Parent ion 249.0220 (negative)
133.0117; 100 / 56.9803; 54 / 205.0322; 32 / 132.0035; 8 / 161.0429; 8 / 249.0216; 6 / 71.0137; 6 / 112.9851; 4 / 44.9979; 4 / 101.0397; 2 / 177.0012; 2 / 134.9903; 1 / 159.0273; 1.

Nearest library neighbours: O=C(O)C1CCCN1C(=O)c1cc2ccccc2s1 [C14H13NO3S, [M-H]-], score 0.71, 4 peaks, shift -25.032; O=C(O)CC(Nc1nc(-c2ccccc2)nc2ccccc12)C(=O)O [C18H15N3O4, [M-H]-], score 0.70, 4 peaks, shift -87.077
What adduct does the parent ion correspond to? [M-H]-
So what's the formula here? C12H10O4S
Which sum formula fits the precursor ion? C12H9O4S-
Fragment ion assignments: 205.0322 C11H9O2S-; 161.0429 C10H9S-; 133.0117 C8H5S-; 132.0035 C8H4S-; 71.0137 C3H3O2-; 44.9979 CHO2-
What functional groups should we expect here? carboxylic acid; ester; benzene ring; thiophene
Assigned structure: CCOC(=O)c1cc2ccc(C(=O)O)cc2s1
Known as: BENZO[B]THIOPHENE-2,6-DICARBOXYLIC ACID 2-ETHYL ESTER
Which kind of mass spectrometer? Orbitrap ID-X, MSn scans merged into one pseudo-MS2
Which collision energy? merged NCE 20/30/40/60
